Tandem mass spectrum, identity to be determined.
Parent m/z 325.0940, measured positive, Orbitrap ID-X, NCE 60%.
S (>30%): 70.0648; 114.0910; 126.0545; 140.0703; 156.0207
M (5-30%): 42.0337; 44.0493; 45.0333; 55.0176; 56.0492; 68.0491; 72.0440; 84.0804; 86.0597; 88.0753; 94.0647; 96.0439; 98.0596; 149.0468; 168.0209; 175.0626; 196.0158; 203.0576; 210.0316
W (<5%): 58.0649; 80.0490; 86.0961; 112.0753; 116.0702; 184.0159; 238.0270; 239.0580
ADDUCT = [M+H]+
NEUTRAL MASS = 324.0877
PRECURSOR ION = C15H18ClN2O4+
FRAGMENTS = 126.0545 C6H8NO2+; 114.0910 C6H12NO+; 70.0648 C4H8N+
DIAGNOSTIC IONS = 70.0648 = pyrrolinium (proline/pyrrolidine immonium)
FORMULA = C15H17ClN2O4
RDBE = 8
GROUPS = imide, methoxy, tertiary amine, benzene ring, morpholine, aryl chloride
SMILES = c1(OC)ccc(N2C(=O)CC(N3CCOCC3)C2=O)cc1Cl
